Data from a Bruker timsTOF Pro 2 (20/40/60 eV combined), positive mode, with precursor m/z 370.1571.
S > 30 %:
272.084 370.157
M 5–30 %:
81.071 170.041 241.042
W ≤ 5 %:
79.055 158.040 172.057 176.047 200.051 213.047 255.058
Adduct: [M+H]+
Formula: C20H20FN3O3
Smiles: Cc1noc2nc(-c3ccc(F)cc3)cc(C(=O)NC3CCC(O)CC3)c12
Name: 6-(4-fluorophenyl)-N-(4-hydroxycyclohexyl)-3-methyl-[1,2]oxazolo[5,4-b]pyridine-4-carboxamide
